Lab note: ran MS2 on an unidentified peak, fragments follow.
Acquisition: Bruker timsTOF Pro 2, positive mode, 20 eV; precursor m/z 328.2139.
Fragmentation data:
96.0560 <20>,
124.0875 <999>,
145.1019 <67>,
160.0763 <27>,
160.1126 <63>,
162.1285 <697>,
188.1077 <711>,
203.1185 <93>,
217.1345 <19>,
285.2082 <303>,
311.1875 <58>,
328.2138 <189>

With [M+H]+ as the ion type, we get M = 328.2139 - 1.0073 = 327.2066.
Entry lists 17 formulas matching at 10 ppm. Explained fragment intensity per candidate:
C15H26FN5O2 -1.3 ppm, 72%
C18H25N5O +2.2 ppm, 100%
C16H30N3O2P -2.9 ppm, 60%
C15H29N5OS -8.1 ppm, 60%
Assigned: C18H25N5O; ppm error +2.2; rings + double bonds 9.
Which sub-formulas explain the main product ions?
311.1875 C18H23N4O+, loss of ammonia (H3N)
203.1185 C12H15N2O+, loss of C6H11N3
188.1077 C12H14NO+, loss of C6H12N4
162.1285 C11H16N+, loss of C7H10N4O
160.1126 C11H14N+, loss of C7H12N4O
145.1019 C11H13+, loss of C7H13N5O
124.0875 C6H10N3+, loss of C12H16N2O
The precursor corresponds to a C18H25N5O species with structure CCc1ccc2c(c1)CCN(C(=O)NCc1nn(CC)nc1C)C2.
